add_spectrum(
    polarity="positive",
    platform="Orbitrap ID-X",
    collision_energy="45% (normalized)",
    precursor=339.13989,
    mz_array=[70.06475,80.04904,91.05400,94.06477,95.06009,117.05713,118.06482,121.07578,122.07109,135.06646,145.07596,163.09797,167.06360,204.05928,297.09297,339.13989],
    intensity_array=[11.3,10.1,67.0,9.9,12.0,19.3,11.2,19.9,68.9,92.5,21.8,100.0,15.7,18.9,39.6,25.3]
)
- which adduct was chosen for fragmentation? [M+H]+
- So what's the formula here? C17H18N6S
- Top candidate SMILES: c1(CCC)cc(-c2nn3c(Cc4ccccc4)nnc3s2)n(C)n1
- Library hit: 3-benzyl-6-(1-methyl-3-propyl-1H-pyrazol-5-yl)[1,2,4]triazolo[3,4-b][1,3,4]thiadiazole
